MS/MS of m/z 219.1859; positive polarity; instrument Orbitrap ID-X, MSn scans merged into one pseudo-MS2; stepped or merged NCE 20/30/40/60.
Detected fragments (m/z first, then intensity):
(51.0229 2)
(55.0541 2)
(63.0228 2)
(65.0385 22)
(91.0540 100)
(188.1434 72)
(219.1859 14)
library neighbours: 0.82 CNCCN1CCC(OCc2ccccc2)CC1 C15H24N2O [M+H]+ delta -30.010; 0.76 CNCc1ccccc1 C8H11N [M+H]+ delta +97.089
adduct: [M+H]+
neutral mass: 218.1783
candidate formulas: C14H22N2 (+1.5 ppm), C11H23FN2O (-3.7 ppm)
formula: C14H22N2
neutral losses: CH5N (methylamine) to 188.1434
diagnostic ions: 91.0540 = benzyl/tropylium
rdbe: 5
name: 1-BENZYL-N,4-DIMETHYLPIPERIDIN-3-AMINE
smiles: CC1CCN(Cc2ccccc2)CC1NC
